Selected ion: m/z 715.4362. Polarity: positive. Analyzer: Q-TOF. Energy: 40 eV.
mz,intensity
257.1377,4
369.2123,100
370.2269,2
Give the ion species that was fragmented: [2M+Na]+
Which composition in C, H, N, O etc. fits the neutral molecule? C16H26N8O
Which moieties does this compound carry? lactam; secondary amine; pyrazole
Inferred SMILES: CCCn1nnnc1CNC1CC(=O)N(C)C1c1c(C)nn(C)c1C
